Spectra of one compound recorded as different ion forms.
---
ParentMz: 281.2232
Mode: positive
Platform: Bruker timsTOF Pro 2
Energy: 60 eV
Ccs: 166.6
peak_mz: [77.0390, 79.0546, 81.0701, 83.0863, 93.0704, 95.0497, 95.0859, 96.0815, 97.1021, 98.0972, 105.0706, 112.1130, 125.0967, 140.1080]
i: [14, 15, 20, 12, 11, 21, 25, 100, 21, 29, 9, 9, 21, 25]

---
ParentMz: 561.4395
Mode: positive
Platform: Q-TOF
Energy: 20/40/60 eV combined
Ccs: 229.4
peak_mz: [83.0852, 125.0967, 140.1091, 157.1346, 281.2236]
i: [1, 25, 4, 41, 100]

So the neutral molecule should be 280.2159 from 281.2232 as [M+H]+, 280.2161 from 561.4395 as [2M+H]+.
1. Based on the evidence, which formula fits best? C16H28N2O2
2. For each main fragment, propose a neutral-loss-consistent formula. from the [M+H]+ precursor, 140.1080 C8H14NO+, 98.0972 C6H12N+, 97.1021 C7H13+, 96.0815 C6H10N+, 95.0859 C7H11+
3. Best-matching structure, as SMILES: O=C(N)CC1CCCN(C(=O)C2C(C)(C)C2(C)C)CC1
